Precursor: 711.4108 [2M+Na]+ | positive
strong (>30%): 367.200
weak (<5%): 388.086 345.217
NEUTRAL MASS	344.2100
FORMULA	C20H28N2O3
RDBE	8
INSTRUMENT	Bruker timsTOF Pro 2
COLLISION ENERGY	20/40/60 eV combined
CCS	267.0
